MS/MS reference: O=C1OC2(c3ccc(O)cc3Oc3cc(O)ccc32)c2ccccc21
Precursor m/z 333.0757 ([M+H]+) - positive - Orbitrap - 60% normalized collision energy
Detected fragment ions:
333.0760 = 100.0 C20H13O5+
287.0705 = 77.5 C19H11O3+
289.0862 = 43.0 C19H13O3+
271.0756 = 34.0 C19H11O2+
231.0805 = 23.9
259.0753 = 19.0 C18H11O2+
215.0856 = 8.9
203.0853 = 8.4
261.0908 = 7.7 C18H13O2+
305.0812 = 7.0 C19H13O4+
315.0654 = 6.3 C20H11O4+
202.0775 = 5.7
243.0805 = 5.3 C18H11O+
229.0496 = 4.3 C13H9O4+
258.0676 = 3.3 C18H10O2+
260.0830 = 3.2 C18H12O2+
